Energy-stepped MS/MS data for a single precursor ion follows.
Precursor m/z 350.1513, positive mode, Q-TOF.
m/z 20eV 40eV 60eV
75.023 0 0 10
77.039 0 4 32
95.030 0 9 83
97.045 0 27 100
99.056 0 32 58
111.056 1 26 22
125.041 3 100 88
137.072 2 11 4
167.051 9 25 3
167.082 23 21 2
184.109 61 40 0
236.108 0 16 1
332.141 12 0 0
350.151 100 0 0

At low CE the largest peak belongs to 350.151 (C17H21FN3O4+); by high CE, 97.045 (C6H6F+) is largest.
Which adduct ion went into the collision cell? [M+H]+
Exercise: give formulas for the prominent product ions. 332.141 C17H19FN3O3+; 236.108 C13H15FNO2+; 167.051 C9H8FO2+; 125.041 C7H6FO+; 99.056 C4H7N2O+; 97.045 C6H6F+; 95.030 C6H4F+; 75.023 C6H3+
What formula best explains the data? C17H20FN3O4
Elucidated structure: Cn1cc(OC2COCC2NC(=O)CCOc2ccccc2F)cn1
